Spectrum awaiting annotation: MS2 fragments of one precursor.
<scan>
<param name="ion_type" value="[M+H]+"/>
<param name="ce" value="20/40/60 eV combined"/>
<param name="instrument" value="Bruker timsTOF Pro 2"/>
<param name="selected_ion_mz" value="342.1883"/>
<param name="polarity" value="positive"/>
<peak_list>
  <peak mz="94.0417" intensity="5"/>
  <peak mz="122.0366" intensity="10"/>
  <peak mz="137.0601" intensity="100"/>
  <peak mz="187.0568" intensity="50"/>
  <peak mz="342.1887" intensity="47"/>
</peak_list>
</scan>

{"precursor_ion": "C18H26F2NO3+", "fragments": "187.0568 C9H9F2O2+, 137.0601 C8H9O2+, 122.0366 C7H6O2+", "formula": "C18H25F2NO3", "smiles": "C1N(Cc2ccc(OC(F)F)c(OC)c2)CCOC12CCCCC2"}
